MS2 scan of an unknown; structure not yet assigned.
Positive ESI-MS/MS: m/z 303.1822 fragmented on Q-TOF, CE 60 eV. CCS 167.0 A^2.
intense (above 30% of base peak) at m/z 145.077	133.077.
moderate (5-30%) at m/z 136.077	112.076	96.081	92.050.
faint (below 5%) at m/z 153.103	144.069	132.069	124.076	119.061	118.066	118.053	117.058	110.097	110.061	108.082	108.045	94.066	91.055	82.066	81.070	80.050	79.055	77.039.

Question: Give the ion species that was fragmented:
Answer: [M+H]+
Question: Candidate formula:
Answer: C16H22N4O2
Question: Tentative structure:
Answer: Cc1ccc2ncc(CN3CCCC(O)(CC(N)=O)C3)n2c1
